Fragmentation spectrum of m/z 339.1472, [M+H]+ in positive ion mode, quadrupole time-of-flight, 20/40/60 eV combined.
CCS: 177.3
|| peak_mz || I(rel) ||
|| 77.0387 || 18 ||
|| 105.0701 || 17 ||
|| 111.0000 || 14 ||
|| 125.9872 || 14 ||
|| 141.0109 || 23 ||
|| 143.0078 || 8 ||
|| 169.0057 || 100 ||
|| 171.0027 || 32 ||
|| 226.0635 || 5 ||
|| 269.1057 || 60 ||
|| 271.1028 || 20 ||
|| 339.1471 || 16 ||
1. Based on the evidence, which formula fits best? C17H23ClN2O3
2. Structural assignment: COc1cc(C(=O)N2CCCN(C(=O)C(C)C)CC2)ccc1Cl
